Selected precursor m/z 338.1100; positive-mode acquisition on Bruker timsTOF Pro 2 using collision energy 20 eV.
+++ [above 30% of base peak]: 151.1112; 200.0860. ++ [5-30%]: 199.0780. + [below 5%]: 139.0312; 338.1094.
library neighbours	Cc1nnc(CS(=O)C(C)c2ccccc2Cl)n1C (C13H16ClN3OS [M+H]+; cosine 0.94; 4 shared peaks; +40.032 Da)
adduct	[M+H]+
candidate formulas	C9H20FNO11 (+2.0 ppm), C10H19ClF3N3O4 (+3.3 ppm), C16H20ClN3OS (+3.4 ppm), C9H19F3N3O5P (+3.8 ppm), C10H19N5O6S (-8.5 ppm); 72 CHNOPSFCl formulas within 10 ppm
formula	C16H20ClN3OS
fragments	200.0860 C8H14N3OS+, 199.0780 C8H13N3OS+, 139.0312 C8H8Cl+
groups	benzene ring; aryl chloride
smiles	CC(c1ccc(Cl)cc1)S(=O)Cc1nnc(C2CCC2)n1C
